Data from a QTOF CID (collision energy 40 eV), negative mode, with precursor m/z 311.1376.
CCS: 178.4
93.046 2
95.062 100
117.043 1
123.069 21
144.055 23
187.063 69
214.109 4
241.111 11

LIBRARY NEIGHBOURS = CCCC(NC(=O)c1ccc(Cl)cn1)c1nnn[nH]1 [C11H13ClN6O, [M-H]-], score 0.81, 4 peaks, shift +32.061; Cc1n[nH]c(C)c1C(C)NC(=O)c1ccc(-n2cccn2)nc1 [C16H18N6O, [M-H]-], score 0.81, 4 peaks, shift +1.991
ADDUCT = [M-H]-
NEUTRAL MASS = 312.1447
CANDIDATE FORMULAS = C14H16N8O (+0.5 ppm), C12H25ClN2O5 (-1.0 ppm), C8H18F2N8O3 (-6.8 ppm), C16H22F2N2S (-7.4 ppm); 35 CHNOPSFCl formulas within 10 ppm
FORMULA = C14H16N8O
FRAGMENTS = 241.111 C13H13N4O-; 187.063 C9H7N4O-; 123.069 C5H7N4-; 95.062 C5H7N2-
GROUPS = amide; pyridine; pyrazole
SMILES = CCCC(NC(=O)c1cccc(-n2cccn2)n1)c1nnn[nH]1
